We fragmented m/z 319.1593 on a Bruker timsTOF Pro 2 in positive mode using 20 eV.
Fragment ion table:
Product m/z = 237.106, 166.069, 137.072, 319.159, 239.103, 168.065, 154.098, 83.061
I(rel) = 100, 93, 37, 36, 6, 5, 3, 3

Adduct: [M+H]+
Formula: C16H22N4OS
Smiles: O=C(CCn1cc(C)cn1)NC(C)c1nc2c(s1)CCCC2
